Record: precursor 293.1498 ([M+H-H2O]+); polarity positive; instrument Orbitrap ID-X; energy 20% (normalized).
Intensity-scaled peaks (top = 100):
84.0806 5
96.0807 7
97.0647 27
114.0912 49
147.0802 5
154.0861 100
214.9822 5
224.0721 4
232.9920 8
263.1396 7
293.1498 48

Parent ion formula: C15H21N2O4+. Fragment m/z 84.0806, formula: C5H10N+. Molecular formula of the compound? C15H22N2O5. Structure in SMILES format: COc1ccc(NC(=O)NCC2(O)CCOCC2)c(OC)c1.
